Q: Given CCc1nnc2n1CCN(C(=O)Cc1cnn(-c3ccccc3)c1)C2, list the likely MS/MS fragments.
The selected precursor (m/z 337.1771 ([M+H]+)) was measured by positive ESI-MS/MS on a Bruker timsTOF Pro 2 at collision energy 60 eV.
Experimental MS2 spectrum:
{157.077, 999} "C10H9N2+" / {128.050, 635} "C9H6N+" / {130.066, 619} / {110.072, 336} "C5H8N3+" / {77.039, 305} "C6H5+" / {117.058, 262} / {104.050, 236} / {142.053, 235} "C9H6N2+".
